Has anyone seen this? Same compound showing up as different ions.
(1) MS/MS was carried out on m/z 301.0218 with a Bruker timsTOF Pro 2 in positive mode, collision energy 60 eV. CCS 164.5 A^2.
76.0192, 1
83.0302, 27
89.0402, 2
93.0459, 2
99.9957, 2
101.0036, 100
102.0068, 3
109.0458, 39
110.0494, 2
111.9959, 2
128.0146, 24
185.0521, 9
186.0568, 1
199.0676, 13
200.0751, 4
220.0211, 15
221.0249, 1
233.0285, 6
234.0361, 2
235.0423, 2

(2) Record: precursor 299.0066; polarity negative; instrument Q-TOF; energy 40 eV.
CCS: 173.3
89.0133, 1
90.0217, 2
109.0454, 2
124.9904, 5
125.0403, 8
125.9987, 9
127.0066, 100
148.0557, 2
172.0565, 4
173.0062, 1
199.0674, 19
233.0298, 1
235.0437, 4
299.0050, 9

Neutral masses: 300.0145 from 301.0218 as [M+H]+; 300.0139 from 299.0066 as [M-H]-.
Formula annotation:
C12H10ClFN2O2S
Which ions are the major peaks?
from the [M-H]- precursor, 127.0066 C5H4ClN2-; 124.9904 C5H2ClN2-
Write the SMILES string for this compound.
c1cc(NS(=O)(=O)c2ccc(F)c(C)c2)ncc1Cl
What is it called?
N-(5-chloropyridin-2-yl)-4-fluoro-3-methylbenzene-1-sulfonamide
